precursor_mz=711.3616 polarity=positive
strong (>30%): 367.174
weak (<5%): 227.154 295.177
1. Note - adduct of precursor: [2M+Na]+
2. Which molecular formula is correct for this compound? C18H24N4O3
3. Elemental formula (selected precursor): C36H48N8NaO6+
4. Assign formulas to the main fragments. 367.174 C18H24N4NaO3+
5. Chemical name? 3-[2-(4-benzyl-2-methyl-1,4-diazepan-1-yl)-2-oxoethyl]-5-methyl-2,3-dihydro-1,3,4-oxadiazol-2-one
6. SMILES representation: Cc1nn(CC(=O)N2CCCN(Cc3ccccc3)CC2C)c(=O)o1
7. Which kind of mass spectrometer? Bruker timsTOF Pro 2
8. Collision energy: 40 eV
9. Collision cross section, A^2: 258.2
